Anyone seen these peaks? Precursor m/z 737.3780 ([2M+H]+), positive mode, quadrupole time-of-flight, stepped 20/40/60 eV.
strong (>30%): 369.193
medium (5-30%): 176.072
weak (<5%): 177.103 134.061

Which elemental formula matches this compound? C20H24N4O3
What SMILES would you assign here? c1ccc(C(=O)NCc2cccc(N3CCOCC3)n2)c(C)c1NC(C)=O
What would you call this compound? 3-acetamido-2-methyl-N-{[6-(morpholin-4-yl)pyridin-2-yl]methyl}benzamide
